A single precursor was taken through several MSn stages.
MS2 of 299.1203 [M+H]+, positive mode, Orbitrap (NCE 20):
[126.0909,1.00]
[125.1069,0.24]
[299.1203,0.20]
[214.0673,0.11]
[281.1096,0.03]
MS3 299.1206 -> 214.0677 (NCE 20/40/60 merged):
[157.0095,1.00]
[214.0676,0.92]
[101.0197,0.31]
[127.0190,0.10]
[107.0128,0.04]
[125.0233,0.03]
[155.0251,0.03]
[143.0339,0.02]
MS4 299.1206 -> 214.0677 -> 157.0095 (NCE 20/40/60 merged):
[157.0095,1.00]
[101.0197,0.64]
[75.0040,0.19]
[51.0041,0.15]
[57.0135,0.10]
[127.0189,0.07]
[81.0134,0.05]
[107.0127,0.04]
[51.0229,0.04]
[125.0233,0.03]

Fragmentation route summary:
C14H17F2N2O3+ -(C4H7NO)-> C10H10F2NO2+ -(C3H7N)-> C7H3F2O2+
- Give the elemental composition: C14H16F2N2O3
- Identify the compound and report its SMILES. CC(CN1CCCC1=O)NC(=O)c1c(F)ccc(O)c1F
- Identify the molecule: 2,6-difluoro-3-hydroxy-N-[1-(2-oxopyrrolidin-1-yl)propan-2-yl]benzamide
